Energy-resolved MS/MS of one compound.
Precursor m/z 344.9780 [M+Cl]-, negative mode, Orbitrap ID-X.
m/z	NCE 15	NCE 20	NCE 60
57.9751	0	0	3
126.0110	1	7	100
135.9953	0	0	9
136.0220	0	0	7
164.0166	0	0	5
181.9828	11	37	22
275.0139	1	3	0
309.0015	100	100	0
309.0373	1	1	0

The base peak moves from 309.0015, C14H11Cl2N2S-, at the lowest energy to 126.0110, C6H5ClN-, at the highest.
- Which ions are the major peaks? 309.0015 C14H11Cl2N2S-; 181.9828 C8H5ClNS-; 126.0110 C6H5ClN-
- Composition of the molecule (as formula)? C14H12Cl2N2S
- Resolved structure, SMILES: S=C(NCc1cccc(Cl)c1)Nc1ccc(Cl)cc1
